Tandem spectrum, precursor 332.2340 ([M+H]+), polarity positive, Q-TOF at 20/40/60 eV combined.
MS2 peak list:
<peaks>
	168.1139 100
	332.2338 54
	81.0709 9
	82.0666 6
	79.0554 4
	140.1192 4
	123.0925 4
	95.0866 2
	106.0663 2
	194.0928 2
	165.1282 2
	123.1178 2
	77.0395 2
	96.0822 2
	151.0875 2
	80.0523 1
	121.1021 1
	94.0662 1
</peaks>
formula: C19H29N3O2
name: 3,3-dicyclobutyl-1-{4-[(1,2,4-oxadiazol-3-yl)methyl]piperidin-1-yl}propan-1-one
smiles: C1(C(CC(=O)N2CCC(Cc3ncon3)CC2)C2CCC2)CCC1
